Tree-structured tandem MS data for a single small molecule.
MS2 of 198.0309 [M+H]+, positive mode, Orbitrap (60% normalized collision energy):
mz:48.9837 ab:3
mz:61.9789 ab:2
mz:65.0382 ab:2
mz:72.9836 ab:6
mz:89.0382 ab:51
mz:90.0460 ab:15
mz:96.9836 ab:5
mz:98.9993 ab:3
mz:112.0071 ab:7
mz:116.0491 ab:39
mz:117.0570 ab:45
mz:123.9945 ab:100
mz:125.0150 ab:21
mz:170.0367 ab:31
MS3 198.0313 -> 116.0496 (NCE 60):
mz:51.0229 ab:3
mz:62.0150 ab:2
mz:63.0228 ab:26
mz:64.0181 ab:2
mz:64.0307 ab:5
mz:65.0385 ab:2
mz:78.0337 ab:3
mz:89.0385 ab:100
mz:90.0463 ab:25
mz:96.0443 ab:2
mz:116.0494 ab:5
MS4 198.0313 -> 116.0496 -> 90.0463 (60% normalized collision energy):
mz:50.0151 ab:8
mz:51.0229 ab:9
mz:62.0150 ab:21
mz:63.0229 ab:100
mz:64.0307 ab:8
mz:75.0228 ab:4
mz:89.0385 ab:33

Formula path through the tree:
C9H9ClNO2+ -(CH3ClO2)-> C8H6N+ -(CN)-> C7H6+
Formula: C9H8ClNO2
Smiles: O=C(O)c1cc(C2CC2)c(Cl)cn1
